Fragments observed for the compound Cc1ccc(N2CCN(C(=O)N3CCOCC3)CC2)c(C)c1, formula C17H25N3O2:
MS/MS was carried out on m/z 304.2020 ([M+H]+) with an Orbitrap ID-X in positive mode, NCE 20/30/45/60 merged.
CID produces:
tall (>30%) at m/z 70.028 [C3H4NO+]	114.055 [C5H8NO2+]	217.134 [C13H17N2O+]	304.202 [C17H26N3O2+].
medium (5-30%) at m/z 42.034 [C2H4N+]	58.065 [C3H8N+]	86.096.
short (<5%) at m/z 84.080	132.080 [C9H10N+]	146.096 [C10H12N+]	157.097 [C7H13N2O2+]	259.144 [C15H19N2O2+].
